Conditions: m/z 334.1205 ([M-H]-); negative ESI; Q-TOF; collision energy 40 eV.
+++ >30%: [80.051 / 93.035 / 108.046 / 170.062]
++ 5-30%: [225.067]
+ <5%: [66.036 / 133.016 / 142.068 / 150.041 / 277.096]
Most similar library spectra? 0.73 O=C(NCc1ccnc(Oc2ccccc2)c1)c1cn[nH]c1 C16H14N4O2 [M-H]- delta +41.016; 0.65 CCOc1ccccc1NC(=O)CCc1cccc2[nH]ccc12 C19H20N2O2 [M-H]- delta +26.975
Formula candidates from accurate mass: C19H17N3O3 (+2.3 ppm), C9H18FN9O2S (-3.1 ppm), C14H18ClN7O (+4.9 ppm), C14H17F4N3O2 (+6.2 ppm), C16H18F5NO (-9.2 ppm); 60 CHNOPSFCl formulas within 10 ppm
Empirical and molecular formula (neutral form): C19H17N3O3
Which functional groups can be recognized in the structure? amide, benzene ring, pyridine
Suggested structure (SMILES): Cn1ccc(C(=O)NCc2ccnc(Oc3ccccc3)c2)cc1=O
Library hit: 1-methyl-2-oxo-N-[(2-phenoxypyridin-4-yl)methyl]-1,2-dihydropyridine-4-carboxamide
